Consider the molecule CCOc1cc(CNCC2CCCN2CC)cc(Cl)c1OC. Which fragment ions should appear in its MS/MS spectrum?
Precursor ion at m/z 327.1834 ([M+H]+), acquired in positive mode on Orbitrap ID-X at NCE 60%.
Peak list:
Dominant, over 30%: 112.1117 [C7H14N+]	171.0207 [C8H8ClO2+]	84.0804 [C5H10N+] | Intermediate, 5 to 30%: 199.0522 [C10H12ClO2+]	106.0285	91.0538 [C7H7+]	155.9969 [C7H5ClO2+] | Minor, up to 5%: 56.0491 [C3H6N+]
